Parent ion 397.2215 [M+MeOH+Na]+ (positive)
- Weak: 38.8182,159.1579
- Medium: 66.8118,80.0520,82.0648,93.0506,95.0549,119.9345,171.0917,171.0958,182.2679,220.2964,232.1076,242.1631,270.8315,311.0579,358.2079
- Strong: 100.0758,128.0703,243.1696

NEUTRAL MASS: 342.2056
FORMULA: C19H26N4O2
FRAGMENTS: 100.0758 C5H10NO+, 82.0648 C5H8N+
SMILES: O=C(c1ccnc(C2CC2)n1)N1CCN(C(=O)C2CCCCC2)CC1
INSTRUMENT: Bruker timsTOF Pro 2
COLLISION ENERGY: 40 eV
CCS: 193.2
